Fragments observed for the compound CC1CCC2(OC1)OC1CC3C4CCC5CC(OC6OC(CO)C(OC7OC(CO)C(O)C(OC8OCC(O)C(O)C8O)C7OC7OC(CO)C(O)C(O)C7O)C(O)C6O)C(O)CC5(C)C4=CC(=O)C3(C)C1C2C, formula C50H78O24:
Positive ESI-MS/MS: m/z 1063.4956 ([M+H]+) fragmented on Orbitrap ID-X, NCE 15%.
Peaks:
Intense, above 30% of base peak: m/z 295.103 / 445.295
Moderate, 5-30%: m/z 163.060 / 325.113 / 607.348
